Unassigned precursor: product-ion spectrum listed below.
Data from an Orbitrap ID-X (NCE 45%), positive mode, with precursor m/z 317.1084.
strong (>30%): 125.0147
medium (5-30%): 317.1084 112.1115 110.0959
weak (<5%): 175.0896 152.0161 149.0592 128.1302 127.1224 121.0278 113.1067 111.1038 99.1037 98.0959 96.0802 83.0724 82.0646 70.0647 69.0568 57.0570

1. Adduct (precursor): [M+H]+
2. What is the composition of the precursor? C14H22ClN2O2S+
3. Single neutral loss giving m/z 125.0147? C7H16N2O2S
4. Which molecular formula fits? C14H21ClN2O2S
5. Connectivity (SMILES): CN1CCC(CNS(=O)(=O)Cc2ccccc2Cl)CC1
